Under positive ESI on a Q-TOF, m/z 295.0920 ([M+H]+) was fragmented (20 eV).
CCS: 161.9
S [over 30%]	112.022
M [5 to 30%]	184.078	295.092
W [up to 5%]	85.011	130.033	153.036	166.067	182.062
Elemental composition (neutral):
C14H15FN2O2S
Suggested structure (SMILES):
Cc1ncsc1CN(C)Cc1ccc(F)cc1C(=O)O
